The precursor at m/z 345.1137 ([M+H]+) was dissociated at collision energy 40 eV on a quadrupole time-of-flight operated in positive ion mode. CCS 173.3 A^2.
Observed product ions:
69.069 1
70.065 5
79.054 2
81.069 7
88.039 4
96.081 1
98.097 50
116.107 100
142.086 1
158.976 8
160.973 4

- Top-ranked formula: C16H22Cl2N2O2
- Suggested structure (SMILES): O=C(NCCCc1ccc(Cl)cc1Cl)N1CCCC(CO)C1
